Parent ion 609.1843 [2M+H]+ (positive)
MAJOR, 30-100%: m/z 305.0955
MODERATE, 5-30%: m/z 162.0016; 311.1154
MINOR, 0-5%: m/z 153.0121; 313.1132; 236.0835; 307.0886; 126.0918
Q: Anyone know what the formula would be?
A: C15H16N2O3S
Q: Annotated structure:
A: O=C(O)CC1CCN(C(=O)c2ccc3ncsc3c2)CC1
Q: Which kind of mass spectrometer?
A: Bruker timsTOF Pro 2
Q: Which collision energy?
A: stepped 20/40/60 eV
Q: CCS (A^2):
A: 230.3
